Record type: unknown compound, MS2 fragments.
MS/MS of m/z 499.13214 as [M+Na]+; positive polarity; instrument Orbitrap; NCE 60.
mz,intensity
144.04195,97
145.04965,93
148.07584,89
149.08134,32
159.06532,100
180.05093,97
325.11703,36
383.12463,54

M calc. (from [M+Na]+): 499.13214 - 22.9892 = 476.1429 Da
Neutral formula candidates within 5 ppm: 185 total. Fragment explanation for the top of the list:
C16H22F6N6O2S 0.0 ppm, 100%
C22H24N2O10 -0.4 ppm, 100%
C18H20F4N6O5 -0.4 ppm, 100%
C17H21N10O5P -1.0 ppm, 100%
Equal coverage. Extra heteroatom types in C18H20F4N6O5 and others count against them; C22H24N2O10 stands (-0.4 ppm, RDBE 12).
Top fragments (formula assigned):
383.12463 C20H19N2O6+, loss of C2H5NaO4
148.07584 C9H10NO+, loss of C13H14NNaO9
144.04195 C7H7NNaO+, loss of C15H17NO9
Class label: Carboxylic acids and derivatives / Tetracarboxylic acids and derivatives
Which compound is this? BAPTA, C22H24N2O10, SMILES c1(N(CC(=O)O)CC(=O)O)ccccc1OCCOc1ccccc1N(CC(=O)O)CC(=O)O.
